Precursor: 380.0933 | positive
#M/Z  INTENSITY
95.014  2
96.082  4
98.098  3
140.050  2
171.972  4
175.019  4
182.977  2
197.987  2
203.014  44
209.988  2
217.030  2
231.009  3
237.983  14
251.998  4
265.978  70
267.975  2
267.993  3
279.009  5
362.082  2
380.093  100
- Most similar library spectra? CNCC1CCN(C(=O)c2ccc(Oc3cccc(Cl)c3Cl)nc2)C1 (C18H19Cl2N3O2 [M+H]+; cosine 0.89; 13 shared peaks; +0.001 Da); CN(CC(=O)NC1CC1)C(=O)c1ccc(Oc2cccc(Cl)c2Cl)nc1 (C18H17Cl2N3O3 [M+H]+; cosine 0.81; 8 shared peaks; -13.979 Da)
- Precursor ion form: [M+H]+
- Deduce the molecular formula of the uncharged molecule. C18H19Cl2N3O2
- SMILES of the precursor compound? CN1CCC(CNC(=O)c2ccc(Oc3cccc(Cl)c3Cl)nc2)C1
- MS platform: Bruker timsTOF Pro 2
- Which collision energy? stepped 20/40/60 eV
- Collision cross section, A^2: 199.5
